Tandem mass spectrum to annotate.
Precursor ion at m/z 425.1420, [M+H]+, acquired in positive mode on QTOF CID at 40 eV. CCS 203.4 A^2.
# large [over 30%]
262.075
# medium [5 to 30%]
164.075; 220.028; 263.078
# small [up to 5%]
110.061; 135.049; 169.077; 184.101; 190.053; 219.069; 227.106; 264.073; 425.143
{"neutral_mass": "424.1336", "precursor_ion": "C19H26ClN4O3S+", "fragments": "262.075 C13H13ClN3O+, 220.028 C10H7ClN3O+, 164.075 C6H14NO2S+", "formula": "C19H25ClN4O3S", "rdbe": "9", "groups": "sulfone, urea, benzene ring, pyrazole, aryl chloride", "smiles": "CC1CN(C(=O)Nc2cnn(-c3ccc(Cl)cc3)c2C(C)C)CCS(=O)(=O)C1", "name": "N-[1-(4-chlorophenyl)-5-(propan-2-yl)-1H-pyrazol-4-yl]-6-methyl-1,1-dioxo-1lambda6,4-thiazepane-4-carboxamide"}
